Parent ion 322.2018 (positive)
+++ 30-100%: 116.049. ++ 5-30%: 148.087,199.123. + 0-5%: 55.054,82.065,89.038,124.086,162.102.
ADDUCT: [M+H]+
FORMULA: C19H23N5
PRECURSOR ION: C19H24N5+
SMILES: Cc1cnc(N(C)C2CCCN(Cc3cccc(C#N)c3)C2)nc1
INSTRUMENT: Orbitrap ID-X
COLLISION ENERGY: NCE 60
